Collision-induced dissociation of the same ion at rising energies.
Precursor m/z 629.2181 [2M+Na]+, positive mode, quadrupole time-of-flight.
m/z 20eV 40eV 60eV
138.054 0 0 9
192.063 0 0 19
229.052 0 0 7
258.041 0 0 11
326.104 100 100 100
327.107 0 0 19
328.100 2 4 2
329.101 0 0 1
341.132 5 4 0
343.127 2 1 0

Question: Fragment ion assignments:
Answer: 326.104 C13H21NNaO5S+; 258.041 C8H13NNaO5S+; 192.063 C8H11NNaO3+
Question: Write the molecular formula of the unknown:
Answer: C13H21NO5S
Question: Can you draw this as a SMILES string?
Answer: O=C(O)C1CCCN1C(=O)CCS(=O)(=O)C1CCCC1
